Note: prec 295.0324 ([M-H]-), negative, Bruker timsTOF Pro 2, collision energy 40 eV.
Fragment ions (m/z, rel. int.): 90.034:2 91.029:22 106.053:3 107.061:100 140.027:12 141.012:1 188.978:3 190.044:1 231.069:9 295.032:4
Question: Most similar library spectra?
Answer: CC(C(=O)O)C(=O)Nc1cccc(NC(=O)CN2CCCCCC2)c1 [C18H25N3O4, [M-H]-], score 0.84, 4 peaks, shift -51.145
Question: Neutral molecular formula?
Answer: C13H13ClN2O2S
Question: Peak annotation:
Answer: 107.061 C6H7N2-; 106.053 C6H6N2-; 91.029 C5H3N2-
Question: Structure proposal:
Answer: c1(S(=O)(=O)Nc2cccc(C)n2)ccc(Cl)c(C)c1
Question: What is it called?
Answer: 4-chloro-3-methyl-N-(6-methylpyridin-2-yl)benzene-1-sulfonamide
